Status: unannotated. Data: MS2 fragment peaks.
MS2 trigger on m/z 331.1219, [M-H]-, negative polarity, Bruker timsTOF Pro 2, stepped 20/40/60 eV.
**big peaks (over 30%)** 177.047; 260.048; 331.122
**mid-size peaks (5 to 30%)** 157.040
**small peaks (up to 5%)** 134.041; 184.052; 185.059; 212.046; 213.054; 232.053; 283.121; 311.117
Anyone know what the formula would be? C16H17FN4O3
Q: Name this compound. N-[4-(2-fluorophenyl)-1,3-oxazol-2-yl]-2-[(pyrrolidine-1-carbonyl)amino]acetamide
SMILES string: O=C(CNC(=O)N1CCCC1)Nc1nc(-c2ccccc2F)co1
